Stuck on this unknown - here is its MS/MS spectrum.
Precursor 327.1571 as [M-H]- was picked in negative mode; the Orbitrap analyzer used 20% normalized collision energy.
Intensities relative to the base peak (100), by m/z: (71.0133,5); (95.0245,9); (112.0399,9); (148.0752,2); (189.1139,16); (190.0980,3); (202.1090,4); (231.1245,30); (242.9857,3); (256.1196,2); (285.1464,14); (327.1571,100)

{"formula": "C16H20N6O2", "smiles": "CC(=O)N1CC(C(=O)Nc2cc(C(C)C)nn2-c2ncccn2)C1"}
